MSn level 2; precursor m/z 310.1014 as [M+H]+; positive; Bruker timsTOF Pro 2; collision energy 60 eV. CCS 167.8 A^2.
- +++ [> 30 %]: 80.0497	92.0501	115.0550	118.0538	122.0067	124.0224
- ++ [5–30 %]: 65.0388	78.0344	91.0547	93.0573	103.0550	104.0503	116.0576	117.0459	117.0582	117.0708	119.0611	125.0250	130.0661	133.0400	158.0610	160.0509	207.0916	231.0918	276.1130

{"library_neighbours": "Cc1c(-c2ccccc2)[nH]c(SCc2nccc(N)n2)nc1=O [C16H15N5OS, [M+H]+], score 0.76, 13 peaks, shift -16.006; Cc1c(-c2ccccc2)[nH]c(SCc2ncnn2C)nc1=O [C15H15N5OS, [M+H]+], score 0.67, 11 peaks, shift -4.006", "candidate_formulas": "C17H15N3OS (+1.7 ppm), C7H19ClF2N5O2P (+2.7 ppm), C22H12FN (-4.1 ppm); 48 CHNOPSFCl formulas within 10 ppm", "formula": "C17H15N3OS", "precursor_ion": "C17H16N3OS+", "fragments": "124.0224 C6H6NS+, 122.0067 C6H4NS+, 92.0501 C6H6N+, 80.0497 C5H6N+, 78.0344 C5H4N+", "groups": "thioether; benzene ring; pyridine; pyrimidine", "smiles": "Cc1c(-c2ccccc2)[nH]c(SCc2ccccn2)nc1=O"}
